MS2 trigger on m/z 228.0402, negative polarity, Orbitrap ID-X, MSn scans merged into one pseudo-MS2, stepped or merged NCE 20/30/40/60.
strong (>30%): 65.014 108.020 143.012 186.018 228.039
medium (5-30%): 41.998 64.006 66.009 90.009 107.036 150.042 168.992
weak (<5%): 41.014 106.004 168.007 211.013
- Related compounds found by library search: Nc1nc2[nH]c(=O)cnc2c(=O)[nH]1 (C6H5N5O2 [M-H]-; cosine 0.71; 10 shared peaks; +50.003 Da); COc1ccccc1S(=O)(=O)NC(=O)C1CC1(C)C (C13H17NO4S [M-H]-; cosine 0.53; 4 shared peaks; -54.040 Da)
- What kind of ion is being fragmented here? [M-H]-
- Candidate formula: C6H8ClN7O
- Formula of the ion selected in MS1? C6H7ClN7O-
- What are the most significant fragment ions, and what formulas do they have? 211.013 C6H4ClN6O-; 168.992 C5H2ClN4O-; 143.012 C4H4ClN4-; 107.036 C4H3N4-; 90.009 C4N3-; 66.009 C2N3-; 41.998 CNO-; 41.014 CHN2-
- Ontology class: Pyrazines
- Identify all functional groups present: guanidine, aryl chloride
- Proposed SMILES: NC(N)=NC(=O)c1nc(Cl)c(N)nc1N
- Proper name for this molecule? Amiloride
